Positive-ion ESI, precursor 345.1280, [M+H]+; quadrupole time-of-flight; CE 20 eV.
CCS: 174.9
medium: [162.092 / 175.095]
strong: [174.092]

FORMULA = C18H20N2O3S
FRAGMENTS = 174.092 C11H12NO+; 162.092 C10H12NO+
SMILES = Cc1occc1SCC(=O)NCc1ccc(N2CCCC2=O)cc1
NAME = 2-[(2-methylfuran-3-yl)sulfanyl]-N-{[4-(2-oxopyrrolidin-1-yl)phenyl]methyl}acetamide
